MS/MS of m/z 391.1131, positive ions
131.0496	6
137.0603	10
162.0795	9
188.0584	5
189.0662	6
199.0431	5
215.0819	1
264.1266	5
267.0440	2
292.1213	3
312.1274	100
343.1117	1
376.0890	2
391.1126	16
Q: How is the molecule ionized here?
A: [M+H]+
Q: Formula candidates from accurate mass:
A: C27H15FO2 (+0.6 ppm), C19H19FN2O4S (+2.2 ppm), C11H18N8O6S (-3.0 ppm), C18H22Cl2F2N2O (-4.9 ppm), C11H18ClF3N6O4 (+7.2 ppm); 172 CHNOPSFCl formulas within 10 ppm
Q: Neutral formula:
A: C19H19FN2O4S
Q: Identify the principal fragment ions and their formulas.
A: 312.1274 C18H17FN2O2+, 189.0662 C10H9N2O2+, 188.0584 C10H8N2O2+
Q: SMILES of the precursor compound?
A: COc1cc(Cc2noc(C(F)Cc3ccccc3)n2)ccc1S(C)(=O)=O
Q: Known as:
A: 5-(1-fluoro-2-phenylethyl)-3-[(4-methanesulfonyl-3-methoxyphenyl)methyl]-1,2,4-oxadiazole
Q: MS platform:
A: Bruker timsTOF Pro 2
Q: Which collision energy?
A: 20 eV
Q: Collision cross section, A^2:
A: 180.5
